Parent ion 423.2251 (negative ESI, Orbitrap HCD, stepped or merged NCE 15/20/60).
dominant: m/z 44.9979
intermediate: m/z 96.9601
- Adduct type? [M+HCOO]-
- MONOISOTOPIC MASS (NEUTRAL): 378.2267
- What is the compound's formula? C19H30N4O4
- Interpreted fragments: 44.9979 CHO2-
- Write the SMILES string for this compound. CCC(=O)N1CC2OC(=O)N(C3CCN(CC(=O)N(C)C4CC4)CC3)C2C1
